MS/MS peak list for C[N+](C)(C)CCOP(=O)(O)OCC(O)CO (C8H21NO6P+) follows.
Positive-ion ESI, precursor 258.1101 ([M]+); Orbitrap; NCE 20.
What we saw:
n	Ion m/z	RelativeIntensity
1	86.0963	4
2	104.1069	100
3	124.9998	5
4	184.0736	6
5	258.1104	21
